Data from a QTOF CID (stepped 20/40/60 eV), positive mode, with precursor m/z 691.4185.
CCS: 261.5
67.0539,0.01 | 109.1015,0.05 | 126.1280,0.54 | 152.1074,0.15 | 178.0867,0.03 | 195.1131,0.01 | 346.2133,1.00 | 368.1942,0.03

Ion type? [2M+H]+. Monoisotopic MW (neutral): 345.2052. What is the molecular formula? C19H27N3O3. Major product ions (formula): 346.2133 C19H28N3O3+; 152.1074 C9H14NO+; 126.1280 C8H16N+; 109.1015 C8H13+. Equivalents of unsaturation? 8. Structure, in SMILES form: COCC(=O)Nc1cccc(CNC(=O)N2CCCC3CCCC32)c1.
